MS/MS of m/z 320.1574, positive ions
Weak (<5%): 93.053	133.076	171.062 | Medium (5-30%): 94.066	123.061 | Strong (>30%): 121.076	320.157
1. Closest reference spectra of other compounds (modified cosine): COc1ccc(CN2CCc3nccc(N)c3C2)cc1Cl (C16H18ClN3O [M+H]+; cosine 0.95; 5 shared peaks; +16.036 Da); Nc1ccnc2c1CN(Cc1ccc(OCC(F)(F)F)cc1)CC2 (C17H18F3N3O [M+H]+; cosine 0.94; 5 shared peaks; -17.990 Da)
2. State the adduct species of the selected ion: [M+H]+
3. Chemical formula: C17H19F2N3O
4. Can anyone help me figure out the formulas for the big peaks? 123.061 C8H8F+, 121.076 C7H9N2+
5. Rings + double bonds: 9
6. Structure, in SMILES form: Cc1ccc(OC(F)F)c(CN2CCc3nccc(N)c3C2)c1
7. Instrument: Bruker timsTOF Pro 2
8. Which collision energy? stepped 20/40/60 eV
9. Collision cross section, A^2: 173.3
